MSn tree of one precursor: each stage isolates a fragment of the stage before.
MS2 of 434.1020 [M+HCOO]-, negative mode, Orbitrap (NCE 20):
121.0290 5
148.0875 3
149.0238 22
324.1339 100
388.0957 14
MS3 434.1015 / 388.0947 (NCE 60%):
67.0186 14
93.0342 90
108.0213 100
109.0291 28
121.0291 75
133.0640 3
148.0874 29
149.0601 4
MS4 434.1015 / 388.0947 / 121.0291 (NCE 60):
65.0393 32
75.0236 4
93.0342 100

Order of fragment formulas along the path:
C19H20N3O7S-, minus CH2O2 gives C18H18N3O5S-, minus C11H13N3O3S gives C7H5O2-
Chemical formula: C18H19N3O5S
Can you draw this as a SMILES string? O1c2ccccc2OC(C(=O)Nc2ccc3c(c2)N(C)S(=O)(=O)N3C)C1C
